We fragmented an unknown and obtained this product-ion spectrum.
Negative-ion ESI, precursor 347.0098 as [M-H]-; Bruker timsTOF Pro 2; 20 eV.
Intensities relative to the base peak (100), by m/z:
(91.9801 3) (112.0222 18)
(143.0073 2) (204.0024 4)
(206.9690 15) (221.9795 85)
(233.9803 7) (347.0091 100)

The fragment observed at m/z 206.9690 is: C7H5ClFO2S-
Which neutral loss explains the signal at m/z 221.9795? C6H7NS
Give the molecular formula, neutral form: C13H14ClFN2O2S2
Any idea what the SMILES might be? Cc1cnc(CCNS(=O)(=O)Cc2ccc(F)c(Cl)c2)s1
